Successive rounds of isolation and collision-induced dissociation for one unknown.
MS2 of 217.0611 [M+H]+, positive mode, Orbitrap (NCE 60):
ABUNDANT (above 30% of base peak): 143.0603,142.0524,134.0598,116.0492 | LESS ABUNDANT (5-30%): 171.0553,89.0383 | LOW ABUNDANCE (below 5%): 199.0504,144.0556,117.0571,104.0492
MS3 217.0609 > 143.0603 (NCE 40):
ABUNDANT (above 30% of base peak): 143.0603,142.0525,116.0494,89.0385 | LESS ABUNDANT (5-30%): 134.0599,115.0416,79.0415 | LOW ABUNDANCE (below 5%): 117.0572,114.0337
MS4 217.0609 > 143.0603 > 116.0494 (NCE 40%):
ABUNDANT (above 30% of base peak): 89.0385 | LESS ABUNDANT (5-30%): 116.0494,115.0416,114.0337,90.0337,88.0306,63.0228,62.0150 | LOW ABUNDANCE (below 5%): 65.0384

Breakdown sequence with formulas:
C11H9N2O3+ -(C2H2O3)-> C9H7N2+ -(CHN)-> C8H6N+
Formula	C11H8N2O3
Smiles	O=C(O)c1ccc(-c2cccnc2)[nH]c1=O
